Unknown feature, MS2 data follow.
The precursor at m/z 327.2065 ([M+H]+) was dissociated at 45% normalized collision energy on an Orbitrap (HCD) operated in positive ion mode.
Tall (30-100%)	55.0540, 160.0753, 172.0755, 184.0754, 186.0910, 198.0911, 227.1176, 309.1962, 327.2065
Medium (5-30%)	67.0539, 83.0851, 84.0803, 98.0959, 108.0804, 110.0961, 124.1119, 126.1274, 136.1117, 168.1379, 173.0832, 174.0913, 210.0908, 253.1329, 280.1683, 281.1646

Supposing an [M+H]+ ion, M works out to 327.2065 - 1.0073 = 326.1992 Da.
13 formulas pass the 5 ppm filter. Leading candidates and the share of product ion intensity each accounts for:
C10H24F2N8O2 +0.6 ppm, 85%
C20H26N2O2 -0.6 ppm, 100%
C11H28FN6O2P -1.0 ppm, 85%
Going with C20H26N2O2 here - most fragments fit it, -0.6 ppm off, RDBE 9.
Fragment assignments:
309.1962 C20H25N2O+, loss of water (H2O)
227.1176 C14H15N2O+, loss of C6H12O
198.0911 C13H12NO+, loss of C7H15NO
186.0910 C12H12NO+, loss of C8H15NO
184.0754 C12H10NO+, loss of C8H17NO
172.0755 C11H10NO+, loss of C9H17NO
160.0753 C10H10NO+, loss of C10H17NO
110.0961 C7H12N+, loss of C13H15NO2
55.0540 C4H7+, loss of C16H20N2O2
Annotation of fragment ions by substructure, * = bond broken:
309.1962 *C(c1ccnc2ccc(OC)cc12)C1CC2CCN1CC2CC
172.0755 *C(*)c1ccnc2ccc(OC)cc12
160.0753 *c1ccnc2ccc(OC)cc12
55.0540 *CC(*)CC
What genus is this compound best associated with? Cinchona
The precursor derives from hydroquinidine (C20H26N2O2), SMILES C1C(CC)C2CCN1C(C(O)c1ccnc3ccc(OC)cc13)C2.
